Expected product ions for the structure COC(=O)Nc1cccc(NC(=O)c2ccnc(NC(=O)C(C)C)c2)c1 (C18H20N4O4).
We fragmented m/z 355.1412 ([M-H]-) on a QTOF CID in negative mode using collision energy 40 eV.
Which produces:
93.046 258 C5H5N2-
159.020 282 C8H3N2O2-
163.088 203 C9H11N2O-
191.046 31 C9H7N2O3-
208.052 20 C12H6N3O-
210.067 21 C12H8N3O-
225.078 35 C12H9N4O-
253.074 999 C13H9N4O2-
285.101 112 C14H13N4O3-
323.116 141 C17H15N4O3-
CCS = 196.9
